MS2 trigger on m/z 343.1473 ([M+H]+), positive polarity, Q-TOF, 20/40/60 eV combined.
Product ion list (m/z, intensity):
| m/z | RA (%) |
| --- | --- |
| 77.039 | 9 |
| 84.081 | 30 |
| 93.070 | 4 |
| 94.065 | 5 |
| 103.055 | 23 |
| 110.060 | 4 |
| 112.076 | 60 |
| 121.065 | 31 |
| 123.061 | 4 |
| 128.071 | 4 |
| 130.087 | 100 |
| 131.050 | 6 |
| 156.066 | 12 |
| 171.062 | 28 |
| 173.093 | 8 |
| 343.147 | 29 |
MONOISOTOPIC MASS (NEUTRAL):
342.1391
What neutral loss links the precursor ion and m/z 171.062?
C7H12N2O3
What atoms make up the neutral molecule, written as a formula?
C16H20F2N2O4
List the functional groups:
carboxylic acid; urea; benzene ring; piperidine
Compound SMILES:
CC(NC(=O)N1CCC(C(=O)O)CC1)c1cccc(OC(F)F)c1
